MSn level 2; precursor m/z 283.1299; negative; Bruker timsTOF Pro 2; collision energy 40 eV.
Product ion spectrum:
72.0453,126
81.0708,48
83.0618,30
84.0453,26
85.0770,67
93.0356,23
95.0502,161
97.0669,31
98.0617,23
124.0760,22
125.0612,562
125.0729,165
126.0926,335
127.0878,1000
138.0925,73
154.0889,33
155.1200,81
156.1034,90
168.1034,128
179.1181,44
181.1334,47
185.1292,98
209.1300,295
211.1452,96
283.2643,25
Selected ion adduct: [M-H]-. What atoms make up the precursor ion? C13H19N2O5-. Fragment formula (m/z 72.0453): C3H6NO-. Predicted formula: C13H20N2O5. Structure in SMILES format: O=C(O)C(=O)N1CCN(C(=O)CCC2CCCO2)CC1. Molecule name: 2-oxo-2-{4-[3-(oxolan-2-yl)propanoyl]piperazin-1-yl}acetic acid.
